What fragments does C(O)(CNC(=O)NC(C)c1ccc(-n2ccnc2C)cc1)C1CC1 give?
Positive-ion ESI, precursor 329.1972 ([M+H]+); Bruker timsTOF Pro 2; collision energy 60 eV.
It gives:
mass_to_charge = np.array([83.062,91.055,105.058,117.058,117.071,118.066,127.055,143.073,144.081,157.077,158.084,184.088,185.108,200.119,202.134,228.114])
relInt = np.array([39,42,62,25,46,129,22,40,141,32,999,237,833,23,31,240])
CCS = 187.6
